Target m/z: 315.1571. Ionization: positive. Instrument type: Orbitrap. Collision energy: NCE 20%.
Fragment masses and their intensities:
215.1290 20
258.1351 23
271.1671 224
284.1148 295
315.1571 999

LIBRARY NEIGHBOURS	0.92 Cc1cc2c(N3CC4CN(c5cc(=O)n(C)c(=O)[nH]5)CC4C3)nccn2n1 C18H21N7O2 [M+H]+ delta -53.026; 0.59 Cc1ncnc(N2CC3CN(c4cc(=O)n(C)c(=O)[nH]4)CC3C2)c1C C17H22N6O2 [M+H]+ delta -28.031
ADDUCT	[M+H]+
CANDIDATE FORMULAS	C12H27FN2O2S2 (+0.1 ppm), C17H21F3O2 (+1.5 ppm), C15H18N6O2 (+2.2 ppm), C14H23ClN4O2 (-3.6 ppm); 18 CHNOPSFCl formulas within 5 ppm
FORMULA	C15H18N6O2
FRAGMENTS	284.1148 C14H14N5O2+, 271.1671 C14H19N6+
SMILES	c1(=O)cc(N2CC3CN(c4ccncn4)CC3C2)[nH]c(=O)n1C
